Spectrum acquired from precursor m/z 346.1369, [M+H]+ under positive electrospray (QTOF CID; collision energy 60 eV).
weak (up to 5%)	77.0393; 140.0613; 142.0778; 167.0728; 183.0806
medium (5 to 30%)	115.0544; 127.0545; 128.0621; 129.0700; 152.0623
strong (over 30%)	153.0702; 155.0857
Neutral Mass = 345.1289
Precursor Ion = C18H18F2N3O2+
Fragments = 155.0857 C12H11+, 153.0702 C12H9+, 128.0621 C5H7FN3+
Formula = C18H17F2N3O2
Rdbe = 11
Groups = amide; benzene ring
Smiles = Cc1ccc2c(C(=O)NC(C)c3noc(C(F)F)n3)c(C)ccc2c1
Name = N-{1-[5-(difluoromethyl)-1,2,4-oxadiazol-3-yl]ethyl}-2,6-dimethylnaphthalene-1-carboxamide
